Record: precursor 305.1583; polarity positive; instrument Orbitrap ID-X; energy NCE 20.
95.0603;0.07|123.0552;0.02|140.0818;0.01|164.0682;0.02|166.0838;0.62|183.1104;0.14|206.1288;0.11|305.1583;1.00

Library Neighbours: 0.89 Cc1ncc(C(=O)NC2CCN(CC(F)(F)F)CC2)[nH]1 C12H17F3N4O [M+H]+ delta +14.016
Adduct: [M+H]+
Neutral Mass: 304.1511
Formula: C13H19F3N4O
Fragments: 206.1288 C11H16N3O+, 183.1104 C7H14F3N2+, 166.0838 C7H11F3N+
Smiles: Cn1cc(CC(=O)NC2CCN(CC(F)(F)F)CC2)cn1
